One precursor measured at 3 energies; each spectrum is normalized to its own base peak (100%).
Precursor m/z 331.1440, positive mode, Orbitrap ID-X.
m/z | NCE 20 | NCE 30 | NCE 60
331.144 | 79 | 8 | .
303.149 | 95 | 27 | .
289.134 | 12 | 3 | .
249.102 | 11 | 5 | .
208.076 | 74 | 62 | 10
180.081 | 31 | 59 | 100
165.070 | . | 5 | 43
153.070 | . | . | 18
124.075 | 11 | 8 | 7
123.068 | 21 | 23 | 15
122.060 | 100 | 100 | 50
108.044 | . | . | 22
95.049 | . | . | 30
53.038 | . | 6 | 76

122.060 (C7H8NO+) is most intense at low collision energy but is overtaken by 180.081 (C13H10N+) at high collision energy.
Which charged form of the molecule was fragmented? [M+H-H2O]+
Major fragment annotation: 303.149 C20H19N2O+; 289.134 C19H17N2O+; 249.102 C16H13N2O+; 208.076 C14H10NO+; 180.081 C13H10N+; 165.070 C13H9+; 153.070 C12H9+; 124.075 C7H10NO+
Elemental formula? C21H20N2O3
Resolved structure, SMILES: CC(=NNC(=O)C(O)(c1ccccc1)c1ccccc1)c1ccc(C)o1
